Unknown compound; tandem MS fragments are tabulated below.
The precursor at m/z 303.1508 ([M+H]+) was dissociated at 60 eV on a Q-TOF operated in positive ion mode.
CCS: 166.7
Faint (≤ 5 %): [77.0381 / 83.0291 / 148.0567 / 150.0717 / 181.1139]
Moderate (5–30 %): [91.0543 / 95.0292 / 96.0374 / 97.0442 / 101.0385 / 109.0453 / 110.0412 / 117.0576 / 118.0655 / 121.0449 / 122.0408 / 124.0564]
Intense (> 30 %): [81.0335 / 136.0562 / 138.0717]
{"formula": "C17H19FN2O2", "smiles": "O=C(CCc1ccco1)N1CCN(c2ccc(F)cc2)CC1"}
